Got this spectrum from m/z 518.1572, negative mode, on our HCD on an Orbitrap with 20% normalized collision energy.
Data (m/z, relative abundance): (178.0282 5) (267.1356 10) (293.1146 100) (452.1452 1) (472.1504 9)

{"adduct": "[M+HCOO]-", "neutral_mass": "473.1587", "formula": "C22H19F4N7O", "fragments": "472.1504 C22H18F4N7O-, 267.1356 C14H15N6-", "neutral_losses": "CH2O2 (formic acid from the adduct) to 472.1504", "smiles": "CC(C)n1nc(-c2ccc(NC(=O)Nc3cc(C(F)(F)F)ccc3F)cc2)c2c(N)ncnc21", "name": "AD80"}
